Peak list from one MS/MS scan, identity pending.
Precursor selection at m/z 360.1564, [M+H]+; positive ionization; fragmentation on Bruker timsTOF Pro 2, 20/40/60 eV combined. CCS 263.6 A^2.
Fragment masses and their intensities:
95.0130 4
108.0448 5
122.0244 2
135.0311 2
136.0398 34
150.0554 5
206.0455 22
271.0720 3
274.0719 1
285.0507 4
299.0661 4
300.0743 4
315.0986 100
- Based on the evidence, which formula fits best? C18H21N3O5
- What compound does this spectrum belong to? N-[2-(dimethylcarbamoyl)-4,5-dimethoxyphenyl]-6-methoxypyridine-3-carboxamide
- Identify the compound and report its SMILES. COc1ccc(C(=O)Nc2cc(OC)c(OC)cc2C(=O)N(C)C)cn1
